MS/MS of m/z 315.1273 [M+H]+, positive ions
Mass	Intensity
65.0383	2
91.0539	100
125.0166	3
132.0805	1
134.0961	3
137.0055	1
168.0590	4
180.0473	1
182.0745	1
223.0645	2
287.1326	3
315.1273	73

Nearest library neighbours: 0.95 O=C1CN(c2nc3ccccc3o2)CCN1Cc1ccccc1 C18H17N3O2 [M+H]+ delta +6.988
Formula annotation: C16H18N4OS
Annotated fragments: 168.0590 C7H10N3S+; 91.0539 C7H7+
Best-matching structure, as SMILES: O=C1CN(c2nnc(C3CC3)s2)CCN1Cc1ccccc1
Instrument: Orbitrap ID-X
Energy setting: merged NCE 20/30/45/60
